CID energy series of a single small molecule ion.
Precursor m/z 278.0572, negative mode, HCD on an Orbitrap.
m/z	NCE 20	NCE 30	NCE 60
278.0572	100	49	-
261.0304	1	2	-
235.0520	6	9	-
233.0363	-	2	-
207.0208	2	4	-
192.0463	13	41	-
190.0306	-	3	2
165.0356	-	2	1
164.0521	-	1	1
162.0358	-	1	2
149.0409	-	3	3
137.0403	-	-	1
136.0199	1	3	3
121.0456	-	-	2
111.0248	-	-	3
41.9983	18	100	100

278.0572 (C12H9FN3O4-) dominates at low energy and 41.9983 (CNO-) at high energy.
{"adduct": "[M-H]-", "fragments": "192.0463 C10H7FNO2-, 41.9983 CNO-", "formula": "C12H10FN3O4", "class": "Imidazolidines", "smiles": "Fc1ccc2c(c1)C1(CC(C(N)=O)O2)NC(=O)NC1=O", "name": "Fidarestat"}
